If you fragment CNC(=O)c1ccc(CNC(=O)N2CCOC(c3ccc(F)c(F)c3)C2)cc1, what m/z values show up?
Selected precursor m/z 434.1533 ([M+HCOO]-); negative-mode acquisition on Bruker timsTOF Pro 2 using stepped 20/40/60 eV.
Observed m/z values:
113.020[8]
127.036[5]
132.045[2]
141.015[3]
148.056[3]
155.031[27]
158.061[20]
168.063[31]
178.067[2]
189.067[72]
198.074[53]
232.109[5]
388.148[100]
Ion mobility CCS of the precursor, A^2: 201.0
